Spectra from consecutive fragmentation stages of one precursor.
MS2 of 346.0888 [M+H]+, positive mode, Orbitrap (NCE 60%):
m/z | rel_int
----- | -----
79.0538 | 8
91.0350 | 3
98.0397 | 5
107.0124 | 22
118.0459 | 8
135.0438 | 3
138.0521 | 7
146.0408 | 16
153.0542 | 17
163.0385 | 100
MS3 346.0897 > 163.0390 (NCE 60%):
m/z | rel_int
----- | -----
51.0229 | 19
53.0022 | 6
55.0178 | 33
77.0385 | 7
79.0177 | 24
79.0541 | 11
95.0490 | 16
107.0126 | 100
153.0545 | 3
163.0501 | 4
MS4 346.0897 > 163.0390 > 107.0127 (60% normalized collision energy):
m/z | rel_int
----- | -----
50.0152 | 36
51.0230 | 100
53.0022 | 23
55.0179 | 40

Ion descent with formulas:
C15H15F3NO5+ -(C6H8F3NO2)-> C9H7O3+ -(C3H4O)-> C6H3O2+
Give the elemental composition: C15H14F3NO5
Candidate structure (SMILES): O=C(c1ccc2c(c1)OCCO2)N1CCC(C(=O)O)(C(F)(F)F)C1
